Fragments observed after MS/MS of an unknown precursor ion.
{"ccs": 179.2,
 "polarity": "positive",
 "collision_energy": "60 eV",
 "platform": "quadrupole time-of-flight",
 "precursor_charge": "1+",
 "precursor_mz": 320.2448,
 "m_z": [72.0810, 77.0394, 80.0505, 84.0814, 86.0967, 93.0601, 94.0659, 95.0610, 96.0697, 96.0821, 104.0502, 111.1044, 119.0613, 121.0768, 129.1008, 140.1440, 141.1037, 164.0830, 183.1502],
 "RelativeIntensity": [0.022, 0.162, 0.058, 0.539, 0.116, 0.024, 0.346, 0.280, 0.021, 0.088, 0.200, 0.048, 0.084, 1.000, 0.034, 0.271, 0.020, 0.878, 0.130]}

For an [M+H]+ ion, the uncharged species has mass 320.2448 - 1.0073 = 319.2375 Da.
8 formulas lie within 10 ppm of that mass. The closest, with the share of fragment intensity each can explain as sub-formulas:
C17H29N5O +1.0 ppm, 94%
C17H37NS2 +2.4 ppm, 22%
C14H30FN5O2 -2.6 ppm, 25%
C15H34N3O2P -4.2 ppm, 27%
C14H33N5OS -9.6 ppm, 25%
Chosen: C17H29N5O. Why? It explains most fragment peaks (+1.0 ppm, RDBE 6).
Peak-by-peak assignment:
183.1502 C10H19N2O+, loss of C7H11N3
164.0830 C8H10N3O+, loss of C9H20N2
140.1440 C9H18N+, loss of C8H12N4O
121.0768 C7H9N2+, loss of C10H21N3O
104.0502 C7H6N+, loss of C10H24N4O
95.0610 C5H7N2+, loss of C12H23N3O
94.0659 C6H8N+, loss of C11H22N4O
86.0967 C5H12N+, loss of C12H18N4O
84.0814 C5H10N+, loss of C12H20N4O
Final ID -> CC(C)(CNC(=O)NC1CCc2[nH]cnc2C1)CN1CCCC1 | C17H29N5O
